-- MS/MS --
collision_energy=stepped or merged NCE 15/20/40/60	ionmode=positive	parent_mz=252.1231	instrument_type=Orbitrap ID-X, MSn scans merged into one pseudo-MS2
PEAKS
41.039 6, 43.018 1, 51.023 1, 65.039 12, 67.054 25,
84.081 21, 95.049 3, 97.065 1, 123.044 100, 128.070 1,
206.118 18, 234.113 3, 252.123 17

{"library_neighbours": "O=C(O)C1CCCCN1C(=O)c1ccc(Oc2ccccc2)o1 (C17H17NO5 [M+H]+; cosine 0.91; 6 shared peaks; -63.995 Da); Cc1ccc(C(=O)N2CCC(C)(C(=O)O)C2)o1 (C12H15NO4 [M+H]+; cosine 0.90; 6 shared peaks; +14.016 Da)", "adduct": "[M+H]+", "neutral_mass": "251.1158", "formula": "C13H17NO4", "precursor_ion": "C13H18NO4+", "diagnostic_ions": "84.081 = tetrahydropyridinium (piperidine type)", "smiles": "Cc1cc(C)c(C(=O)N2CCCCC2C(=O)O)o1"}
